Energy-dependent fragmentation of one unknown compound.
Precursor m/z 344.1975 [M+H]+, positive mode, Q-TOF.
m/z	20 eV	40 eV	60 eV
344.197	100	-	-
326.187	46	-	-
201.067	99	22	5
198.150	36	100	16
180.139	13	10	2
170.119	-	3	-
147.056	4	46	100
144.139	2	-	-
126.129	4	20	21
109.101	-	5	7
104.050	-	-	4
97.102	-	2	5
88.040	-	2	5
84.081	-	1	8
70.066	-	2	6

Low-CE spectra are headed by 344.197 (C19H26N3O3+); high-CE spectra are headed by 147.056 (C8H7N2O+).
Give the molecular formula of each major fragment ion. 326.187 C19H24N3O2+, 201.067 C11H9N2O2+, 198.150 C11H20NO2+, 180.139 C11H18NO+, 147.056 C8H7N2O+, 126.129 C8H16N+
Q: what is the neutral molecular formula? C19H25N3O3
Structure, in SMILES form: CC(C)C1(O)CCN(C(=O)CCn2cnc3ccccc3c2=O)CC1
